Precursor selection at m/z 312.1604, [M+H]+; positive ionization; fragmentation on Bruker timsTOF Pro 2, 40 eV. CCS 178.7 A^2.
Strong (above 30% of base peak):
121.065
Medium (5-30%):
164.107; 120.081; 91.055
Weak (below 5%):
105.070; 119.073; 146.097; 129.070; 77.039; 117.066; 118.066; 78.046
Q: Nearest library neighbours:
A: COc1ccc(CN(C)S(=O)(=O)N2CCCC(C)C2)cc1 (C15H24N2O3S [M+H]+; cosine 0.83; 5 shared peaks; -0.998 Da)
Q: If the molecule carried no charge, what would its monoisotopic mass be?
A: 311.1521
Q: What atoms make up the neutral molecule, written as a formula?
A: C19H21NO3
Q: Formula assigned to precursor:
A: C19H22NO3+
Q: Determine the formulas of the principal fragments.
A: 164.107 C10H14NO+, 146.097 C10H12N+, 129.070 C10H9+, 121.065 C8H9O+, 120.081 C8H10N+, 119.073 C8H9N+, 105.070 C8H9+, 91.055 C7H7+
Q: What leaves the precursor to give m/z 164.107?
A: C9H8O2
Q: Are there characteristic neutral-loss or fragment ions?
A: 121.065 = methoxybenzyl, 91.055 = benzyl/tropylium, 77.039 = phenyl
Q: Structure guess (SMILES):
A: COc1ccc(CC(=O)N2CCOC(c3ccccc3)C2)cc1
